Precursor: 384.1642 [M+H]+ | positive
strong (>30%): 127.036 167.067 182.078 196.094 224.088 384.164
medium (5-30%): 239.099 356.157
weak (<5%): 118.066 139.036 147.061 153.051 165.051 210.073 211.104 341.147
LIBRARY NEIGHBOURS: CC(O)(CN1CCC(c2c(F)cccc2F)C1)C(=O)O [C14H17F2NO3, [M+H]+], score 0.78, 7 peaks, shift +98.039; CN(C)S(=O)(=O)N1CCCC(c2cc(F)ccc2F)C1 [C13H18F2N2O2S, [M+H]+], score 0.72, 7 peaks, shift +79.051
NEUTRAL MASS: 383.1558
FORMULA: C20H19F2N5O
FRAGMENTS: 224.088 C12H12F2NO+, 196.094 C11H12F2N+, 182.078 C10H10F2N+, 167.067 C10H9F2+, 127.036 C7H5F2+
GROUPS: amide, benzene ring, pyrrolidine, aryl fluoride
SMILES: Cc1ccc(-c2nnn(CC(=O)N3CCC(c4c(F)cccc4F)C3)n2)cc1
INSTRUMENT: Bruker timsTOF Pro 2
COLLISION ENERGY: stepped 20/40/60 eV
CCS: 199.7
